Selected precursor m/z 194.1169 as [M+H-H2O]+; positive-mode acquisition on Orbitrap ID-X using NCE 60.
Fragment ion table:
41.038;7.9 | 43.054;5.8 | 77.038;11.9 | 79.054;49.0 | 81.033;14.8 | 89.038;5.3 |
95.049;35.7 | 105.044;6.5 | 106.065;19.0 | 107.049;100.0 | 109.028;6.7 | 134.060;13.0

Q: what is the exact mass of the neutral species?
211.1208
Fragment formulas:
107.049 C7H7O+, 106.065 C7H8N+, 95.049 C6H7O+, 81.033 C5H5O+, 79.054 C6H7+
Identify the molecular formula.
C11H17NO3
Degree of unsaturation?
4
Please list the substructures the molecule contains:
phenol; alcohol; secondary amine; benzene ring
Structure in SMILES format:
CC(C)NCC(O)c1ccc(O)c(O)c1
Best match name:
Isoproterenol
